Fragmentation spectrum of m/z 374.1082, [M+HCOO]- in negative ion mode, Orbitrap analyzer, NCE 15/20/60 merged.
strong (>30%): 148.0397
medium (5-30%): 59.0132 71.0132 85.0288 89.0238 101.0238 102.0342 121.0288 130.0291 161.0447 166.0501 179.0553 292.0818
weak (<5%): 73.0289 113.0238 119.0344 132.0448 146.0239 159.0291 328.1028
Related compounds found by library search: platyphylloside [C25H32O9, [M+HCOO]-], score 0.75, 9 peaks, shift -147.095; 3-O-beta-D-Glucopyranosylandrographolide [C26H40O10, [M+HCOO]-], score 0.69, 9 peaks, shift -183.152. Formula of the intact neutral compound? C14H19NO8. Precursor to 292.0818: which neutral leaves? CH6O4. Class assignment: Organic oxygen compounds / Organooxygen compounds. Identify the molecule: Lithospermoside. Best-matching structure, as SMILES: C1(OC2C(=CC#N)C=CC(O)C2O)OC(CO)C(O)C(O)C1O.
